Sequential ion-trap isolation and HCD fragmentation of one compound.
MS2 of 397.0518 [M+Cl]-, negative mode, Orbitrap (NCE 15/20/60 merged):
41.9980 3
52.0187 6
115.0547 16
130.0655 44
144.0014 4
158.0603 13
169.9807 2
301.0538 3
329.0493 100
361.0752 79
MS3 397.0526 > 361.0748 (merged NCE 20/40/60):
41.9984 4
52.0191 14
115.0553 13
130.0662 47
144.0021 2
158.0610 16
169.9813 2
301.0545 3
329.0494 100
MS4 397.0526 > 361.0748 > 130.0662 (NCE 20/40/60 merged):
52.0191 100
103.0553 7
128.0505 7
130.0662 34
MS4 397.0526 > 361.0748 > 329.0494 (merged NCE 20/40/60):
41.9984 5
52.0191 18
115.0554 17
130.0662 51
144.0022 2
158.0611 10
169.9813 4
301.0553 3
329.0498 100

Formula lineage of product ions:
C18H16Cl2FN2O3- -(ClH)-> C18H15ClFN2O3- -(C9H7ClFNO3)-> C9H8N-
C18H16Cl2FN2O3- -(ClH)-> C18H15ClFN2O3- -(CH4O)-> C17H11ClFN2O2-
Q: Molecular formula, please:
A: C18H16ClFN2O3
Q: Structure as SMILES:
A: O=C(OC)N1CCc2ccccc2C1C(=O)Nc1ccc(F)c(Cl)c1
